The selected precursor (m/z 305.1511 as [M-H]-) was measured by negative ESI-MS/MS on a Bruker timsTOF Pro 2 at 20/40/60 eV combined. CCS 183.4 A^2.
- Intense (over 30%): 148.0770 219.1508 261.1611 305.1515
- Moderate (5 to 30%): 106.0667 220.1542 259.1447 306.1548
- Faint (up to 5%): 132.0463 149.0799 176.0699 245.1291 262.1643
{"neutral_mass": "306.1580", "precursor_ion": "C16H21N2O4-", "fragments": "261.1611 C15H21N2O2-, 219.1508 C13H19N2O-, 148.0770 C9H10NO-", "neutral_losses": "CO2 (carbon dioxide) to 261.1611", "formula": "C16H22N2O4", "rdbe": "7", "groups": "carboxylic acid; amide; benzene ring", "smiles": "N(C(=O)c1cc(NC(C)=O)ccc1C)C(CCCC)C(=O)O", "name": "(2S)-2-[(5-acetamido-2-methylphenyl)formamido]hexanoic acid"}
